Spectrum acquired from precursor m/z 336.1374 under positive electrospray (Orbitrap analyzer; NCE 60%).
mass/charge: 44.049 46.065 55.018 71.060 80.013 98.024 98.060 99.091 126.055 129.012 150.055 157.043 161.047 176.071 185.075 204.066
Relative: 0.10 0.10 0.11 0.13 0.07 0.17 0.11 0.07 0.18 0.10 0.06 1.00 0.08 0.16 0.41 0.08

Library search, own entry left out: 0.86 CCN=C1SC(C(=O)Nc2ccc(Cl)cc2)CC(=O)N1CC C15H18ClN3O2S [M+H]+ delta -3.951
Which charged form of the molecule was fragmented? [M+H]+
How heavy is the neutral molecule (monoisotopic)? 335.1304
Which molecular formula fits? C16H21N3O3S
For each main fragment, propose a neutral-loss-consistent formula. 185.075 C8H13N2OS+, 176.071 C10H10NO2+, 157.043 C6H9N2OS+, 126.055 C6H8NO2+, 98.024 C4H4NO2+
Molecule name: 3-ethyl-2-(ethylimino)-N-(2-methoxyphenyl)-4-oxo-1,3-thiazinane-6-carboxamide
Proposed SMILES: CCN=C1SC(C(=O)Nc2ccccc2OC)CC(=O)N1CC
